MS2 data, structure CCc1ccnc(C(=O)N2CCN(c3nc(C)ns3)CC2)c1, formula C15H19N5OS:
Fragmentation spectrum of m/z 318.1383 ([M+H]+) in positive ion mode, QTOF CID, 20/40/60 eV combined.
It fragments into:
mz | norm. int. | assignment
---: | ---: | ---:
77.040 | 15 | C6H5+
79.055 | 15 | 
106.066 | 96 | C7H8N+
124.077 | 5 | 
133.077 | 6 | C8H9N2+
134.061 | 10 | C8H8NO+
177.103 | 25 | C10H13N2O+
318.139 | 100 | C15H20N5OS+
